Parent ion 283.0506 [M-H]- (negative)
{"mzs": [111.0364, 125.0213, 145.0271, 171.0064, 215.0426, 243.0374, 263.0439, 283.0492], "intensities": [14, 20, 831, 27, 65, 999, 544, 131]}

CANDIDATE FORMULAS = C13H8F4N2O (+2.1 ppm), C12H19Cl2FS (+3.6 ppm), C12H13ClN2O4 (+5.3 ppm); 49 CHNOPSFCl formulas within 10 ppm
FORMULA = C13H8F4N2O
NEUTRAL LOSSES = FH (hydrogen fluoride) to 263.0439
SMILES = O=C(Cc1cc(F)c(F)cc1F)Nc1ccncc1F
INSTRUMENT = Bruker timsTOF Pro 2
COLLISION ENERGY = 20 eV
CCS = 156.3
